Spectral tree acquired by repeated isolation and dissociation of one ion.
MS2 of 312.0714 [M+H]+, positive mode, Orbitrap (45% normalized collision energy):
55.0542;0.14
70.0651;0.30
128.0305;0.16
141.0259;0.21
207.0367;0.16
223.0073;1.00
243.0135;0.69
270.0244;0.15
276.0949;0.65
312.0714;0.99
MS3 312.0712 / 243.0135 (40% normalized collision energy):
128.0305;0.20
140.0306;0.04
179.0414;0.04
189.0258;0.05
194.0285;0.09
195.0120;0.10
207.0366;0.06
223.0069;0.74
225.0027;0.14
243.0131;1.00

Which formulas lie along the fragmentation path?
C14H13ClF2N3O+, minus C4H7N gives C10H6ClF2N2O+
{"formula": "C14H12ClF2N3O", "smiles": "C1CCN(c2cnn(-c3ccc(F)cc3F)c(=O)c2Cl)C1"}
